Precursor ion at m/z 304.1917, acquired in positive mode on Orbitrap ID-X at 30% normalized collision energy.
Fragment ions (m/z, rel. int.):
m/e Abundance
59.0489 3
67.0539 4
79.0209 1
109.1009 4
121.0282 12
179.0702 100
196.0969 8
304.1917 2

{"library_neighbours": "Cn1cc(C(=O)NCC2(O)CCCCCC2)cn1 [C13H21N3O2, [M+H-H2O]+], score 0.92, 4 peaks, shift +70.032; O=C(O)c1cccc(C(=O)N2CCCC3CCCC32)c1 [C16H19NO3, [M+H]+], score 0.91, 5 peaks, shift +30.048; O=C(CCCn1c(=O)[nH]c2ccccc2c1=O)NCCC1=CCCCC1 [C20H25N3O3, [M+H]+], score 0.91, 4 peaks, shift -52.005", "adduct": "[M+H]+", "formula": "C18H25NO3", "precursor_ion": "C18H26NO3+", "fragments": "196.0969 C10H14NO3+; 179.0702 C10H11O3+; 121.0282 C7H5O2+; 109.1009 C8H13+; 67.0539 C5H7+; 59.0489 C3H7O+", "name": "N-[2-(1-cyclohexen-1-yl)ethyl]-4-(2-methoxyethoxy)benzamide", "smiles": "COCCOc1ccc(C(=O)NCCC2=CCCCC2)cc1"}
